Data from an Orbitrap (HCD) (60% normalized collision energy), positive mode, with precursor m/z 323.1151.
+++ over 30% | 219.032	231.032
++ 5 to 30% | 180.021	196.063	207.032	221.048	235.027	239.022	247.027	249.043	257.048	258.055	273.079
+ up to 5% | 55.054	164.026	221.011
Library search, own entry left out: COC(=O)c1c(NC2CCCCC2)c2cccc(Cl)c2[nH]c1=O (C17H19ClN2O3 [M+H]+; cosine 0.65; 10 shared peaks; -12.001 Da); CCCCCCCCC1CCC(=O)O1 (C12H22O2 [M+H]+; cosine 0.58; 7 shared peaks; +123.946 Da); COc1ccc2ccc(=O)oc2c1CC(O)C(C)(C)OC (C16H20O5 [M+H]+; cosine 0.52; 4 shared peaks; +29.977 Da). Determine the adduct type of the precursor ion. [M+H]+. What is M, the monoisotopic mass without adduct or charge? 322.1084. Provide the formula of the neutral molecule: C16H19ClN2O3. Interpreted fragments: 273.079 C15H14ClN2O+; 249.043 C12H10ClN2O2+; 239.022 C10H8ClN2O3+; 231.032 C12H8ClN2O+; 219.032 C11H8ClN2O+. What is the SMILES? c1(NCCC(C)C)c(C(=O)OC)c(=O)[nH]c2c(Cl)cccc12. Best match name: METHYL 8-CHLORO-4-[(3-METHYLBUTYL)AMINO]-2-OXO-1,2-DIHYDROQUINOLINE-3-CARBOXYLATE.
